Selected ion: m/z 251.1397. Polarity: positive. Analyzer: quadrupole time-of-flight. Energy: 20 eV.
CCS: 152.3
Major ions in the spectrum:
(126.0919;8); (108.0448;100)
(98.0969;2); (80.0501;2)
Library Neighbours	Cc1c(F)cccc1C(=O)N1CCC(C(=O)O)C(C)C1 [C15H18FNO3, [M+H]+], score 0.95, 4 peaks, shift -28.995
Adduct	[M+H]+
Formula	C13H18N2O3
Precursor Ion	C13H19N2O3+
Fragments	126.0919 C7H12NO+, 108.0448 C6H6NO+
Groups	carboxylic acid, amide
Smiles	C1(N(CC(C)C(=O)O)C(=O)c2cccn2C)CC1
